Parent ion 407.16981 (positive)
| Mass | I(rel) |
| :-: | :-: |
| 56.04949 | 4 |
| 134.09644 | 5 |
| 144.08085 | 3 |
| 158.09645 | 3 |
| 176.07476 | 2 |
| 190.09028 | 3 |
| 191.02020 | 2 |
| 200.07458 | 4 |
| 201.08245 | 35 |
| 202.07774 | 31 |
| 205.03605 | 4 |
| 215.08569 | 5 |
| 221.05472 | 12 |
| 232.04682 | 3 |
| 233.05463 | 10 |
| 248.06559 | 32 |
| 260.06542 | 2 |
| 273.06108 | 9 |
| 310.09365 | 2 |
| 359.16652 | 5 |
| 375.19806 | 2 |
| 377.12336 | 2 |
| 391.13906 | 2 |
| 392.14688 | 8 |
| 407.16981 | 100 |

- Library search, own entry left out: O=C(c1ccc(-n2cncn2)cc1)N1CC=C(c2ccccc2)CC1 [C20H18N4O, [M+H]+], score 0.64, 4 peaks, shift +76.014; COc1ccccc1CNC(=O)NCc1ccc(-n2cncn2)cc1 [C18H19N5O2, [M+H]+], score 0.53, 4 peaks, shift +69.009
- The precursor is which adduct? [M+H]+
- Composition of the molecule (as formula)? C23H23FN4S
- Which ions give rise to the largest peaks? 392.14688 C22H21FN4S+, 273.06108 C13H10FN4S+, 134.09644 C9H12N+
- Neutral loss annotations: CH3 (a methyl radical) to 392.14688
- Translate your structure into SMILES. CCc1cc(Nc2nc(-c3ccc(-n4cnc(C)c4)c(F)c3)cs2)c(C)cc1C
- MS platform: Orbitrap ID-X
- Energy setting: NCE 20/60 merged
